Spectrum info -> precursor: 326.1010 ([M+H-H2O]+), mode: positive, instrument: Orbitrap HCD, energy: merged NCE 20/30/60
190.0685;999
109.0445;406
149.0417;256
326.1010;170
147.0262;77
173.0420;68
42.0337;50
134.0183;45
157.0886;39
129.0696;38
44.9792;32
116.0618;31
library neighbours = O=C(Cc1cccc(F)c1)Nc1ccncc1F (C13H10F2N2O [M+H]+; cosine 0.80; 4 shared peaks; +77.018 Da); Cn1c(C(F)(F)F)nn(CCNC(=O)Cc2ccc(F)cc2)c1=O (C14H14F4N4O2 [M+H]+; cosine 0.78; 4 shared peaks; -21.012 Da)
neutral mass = 343.1042
candidate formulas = C13H17F4NO5 (0.0 ppm), C19H18FNO2S (+0.2 ppm), C13H24Cl2FN3S (-2.7 ppm), C13H21Cl2F2N3O (+3.8 ppm), C14H13F4N5O (-3.9 ppm); 37 CHNOPSFCl formulas within 5 ppm
formula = C19H18FNO2S
diagnostic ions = 109.0445 = fluorobenzyl
rdbe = 11
smiles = c1cc(F)ccc1CC(=O)NCC(C)(O)c1cc2ccccc2s1
